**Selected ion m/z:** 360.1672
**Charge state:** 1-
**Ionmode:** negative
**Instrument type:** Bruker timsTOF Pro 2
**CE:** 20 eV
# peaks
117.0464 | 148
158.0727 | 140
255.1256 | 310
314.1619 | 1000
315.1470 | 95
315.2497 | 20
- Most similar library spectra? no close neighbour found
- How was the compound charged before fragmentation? [M+HCOO]-
- Suggest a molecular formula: C16H21N5O2
- Fragment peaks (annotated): 314.1619 C16H20N5O2-; 255.1256 C14H15N4O-; 158.0727 C9H8N3-
- Calc. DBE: 9
- Suggested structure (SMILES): NC(=O)CC1(O)CCCN(Cc2nncn2-c2ccccc2)C1
- Name: 2-{3-hydroxy-1-[(4-phenyl-4H-1,2,4-triazol-3-yl)methyl]piperidin-3-yl}acetamide
